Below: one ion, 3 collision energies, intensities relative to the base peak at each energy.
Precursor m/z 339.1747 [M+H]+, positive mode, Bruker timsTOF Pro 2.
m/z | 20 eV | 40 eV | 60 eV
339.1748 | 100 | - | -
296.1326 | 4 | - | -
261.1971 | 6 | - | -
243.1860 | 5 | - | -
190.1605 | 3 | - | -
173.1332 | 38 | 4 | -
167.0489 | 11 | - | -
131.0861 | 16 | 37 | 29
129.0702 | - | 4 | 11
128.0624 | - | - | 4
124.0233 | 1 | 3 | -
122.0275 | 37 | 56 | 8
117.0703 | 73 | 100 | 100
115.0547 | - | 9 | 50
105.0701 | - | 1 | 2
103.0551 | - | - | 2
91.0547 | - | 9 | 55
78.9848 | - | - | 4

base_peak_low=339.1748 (C17H27N2O3S+); base_peak_high=117.0703 (C9H9+)
Interpreted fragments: 173.1332 C13H17+; 167.0489 C12H7O+; 131.0861 C10H11+; 129.0702 C10H9+; 122.0275 C3H8NO2S+; 117.0703 C9H9+; 115.0547 C9H7+; 91.0547 C7H7+. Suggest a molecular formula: C17H26N2O3S. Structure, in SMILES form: CC(C)C1CC(CNC(=O)CN(C)S(C)(=O)=O)c2ccccc21.
